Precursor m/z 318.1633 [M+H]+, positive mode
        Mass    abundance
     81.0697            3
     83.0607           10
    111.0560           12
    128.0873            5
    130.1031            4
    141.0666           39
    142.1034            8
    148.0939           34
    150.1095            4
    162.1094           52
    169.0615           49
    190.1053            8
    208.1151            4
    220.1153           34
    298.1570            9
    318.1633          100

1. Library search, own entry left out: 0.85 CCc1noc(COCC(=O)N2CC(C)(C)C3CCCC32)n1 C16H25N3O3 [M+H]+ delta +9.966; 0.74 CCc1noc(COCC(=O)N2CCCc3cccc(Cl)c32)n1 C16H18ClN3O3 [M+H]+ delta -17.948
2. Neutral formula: C14H21F2N3O3
3. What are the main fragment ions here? 220.1153 C10H16F2NO2+, 169.0615 C7H9N2O3+, 162.1094 C8H14F2N+, 148.0939 C7H12F2N+, 83.0607 C4H7N2+
4. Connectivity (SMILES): CCc1noc(COCC(=O)N2CC(C)C(F)(F)C(C)C2)n1
5. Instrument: Bruker timsTOF Pro 2
6. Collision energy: 20/40/60 eV combined
7. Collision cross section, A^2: 172.0
